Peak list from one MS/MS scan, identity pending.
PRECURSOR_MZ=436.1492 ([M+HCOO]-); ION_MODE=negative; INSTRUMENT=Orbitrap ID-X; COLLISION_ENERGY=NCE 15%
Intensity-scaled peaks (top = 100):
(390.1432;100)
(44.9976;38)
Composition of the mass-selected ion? C21H21F3N3O4-
Give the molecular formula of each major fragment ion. 390.1432 C20H19F3N3O2-
Which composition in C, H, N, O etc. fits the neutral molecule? C20H20F3N3O2
What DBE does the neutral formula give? 11
Structure, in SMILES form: CCC(C(=O)N1CCN(c2ccnc(C(F)(F)F)c2)C(=O)C1)c1ccccc1
